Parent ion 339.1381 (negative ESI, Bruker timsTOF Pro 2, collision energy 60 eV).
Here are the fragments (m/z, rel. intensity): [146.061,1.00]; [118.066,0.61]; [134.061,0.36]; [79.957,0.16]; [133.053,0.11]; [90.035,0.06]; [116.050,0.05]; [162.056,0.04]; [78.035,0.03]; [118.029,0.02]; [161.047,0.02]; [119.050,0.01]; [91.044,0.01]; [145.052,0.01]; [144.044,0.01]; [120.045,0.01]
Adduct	[M-H]-
Formula	C16H24N2O4S
Smiles	CN(C1CCCCC1)S(=O)(=O)Nc1cccc(CCC(=O)O)c1
